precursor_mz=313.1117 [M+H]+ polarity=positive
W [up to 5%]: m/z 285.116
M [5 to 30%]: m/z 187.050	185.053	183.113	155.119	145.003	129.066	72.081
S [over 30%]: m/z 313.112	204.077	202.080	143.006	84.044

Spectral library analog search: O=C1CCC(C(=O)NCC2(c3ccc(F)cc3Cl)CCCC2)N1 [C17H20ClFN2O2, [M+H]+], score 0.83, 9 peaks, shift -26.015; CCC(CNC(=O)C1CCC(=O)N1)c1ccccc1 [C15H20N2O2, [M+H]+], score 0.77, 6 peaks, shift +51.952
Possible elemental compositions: C15H18ClFN2O2 (+1.1 ppm), C14H18FN2O3P (+1.7 ppm), C13H17FN4O2S (-3.8 ppm), C11H16F4N4S (+4.0 ppm), C12H22ClFN2O2S (-9.7 ppm); 48 CHNOPSFCl formulas within 10 ppm
So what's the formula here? C15H18ClFN2O2
The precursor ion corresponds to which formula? C15H19ClFN2O2+
Output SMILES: CC(C)(CNC(=O)C1CCC(=O)N1)c1c(F)cccc1Cl
Instrument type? Bruker timsTOF Pro 2
CE: 20 eV
CCS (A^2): 169.6
